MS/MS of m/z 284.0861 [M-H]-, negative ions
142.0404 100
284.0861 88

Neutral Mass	285.0936
Formula	C15H15N3OS
Precursor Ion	C15H14N3OS-
Smiles	c1ccc2c(-c3nc(C4CCOCC4)cs3)n[nH]c2c1
Instrument	Orbitrap ID-X
Collision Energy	NCE 20/60 merged
